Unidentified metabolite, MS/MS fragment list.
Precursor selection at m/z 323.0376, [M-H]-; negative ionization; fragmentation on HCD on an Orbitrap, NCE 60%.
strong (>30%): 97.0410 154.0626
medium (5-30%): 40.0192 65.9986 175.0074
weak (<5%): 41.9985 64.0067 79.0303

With [M-H]- as the ion type, we get M = 323.0376 + 1.0073 = 324.0449.
Taking C13H13ClN4O2S from the 53 candidates at 5 ppm (+0.3 ppm error, RDBE 9).
Going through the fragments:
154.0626 C6H8N3O2-, loss of C7H4ClNS
97.0410 C4H5N2O-, loss of C9H7ClN2OS
79.0303 C4H3N2-, loss of C9H9ClN2O2S
41.9985 CNO-, loss of C12H12ClN3OS; cyanate
The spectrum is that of N-(4-chlorophenyl)-N'-(1,3-dimethyl-2,6-dioxo-1,2,3,6-tetrahydro-4-pyrimidinyl)thiourea, C13H13ClN4O2S, SMILES Cn1c(NC(=S)Nc2ccc(Cl)cc2)cc(=O)n(C)c1=O.
